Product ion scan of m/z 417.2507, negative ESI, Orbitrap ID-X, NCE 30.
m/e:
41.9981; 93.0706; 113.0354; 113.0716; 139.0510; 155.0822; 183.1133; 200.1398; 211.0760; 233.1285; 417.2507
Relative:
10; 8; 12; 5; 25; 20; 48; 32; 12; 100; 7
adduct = [M-H]-
formula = C22H34N4O4
fragments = 233.1285 C13H17N2O2-; 200.1398 C9H18N3O2-; 183.1133 C9H15N2O2-; 155.0822 C7H11N2O2-; 139.0510 C6H7N2O2-
rdbe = 8
smiles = CC=CC=CC=CC(=O)N(C)C(C(=O)NC(C)C(=O)N1CCCC1C(N)=O)C(C)C
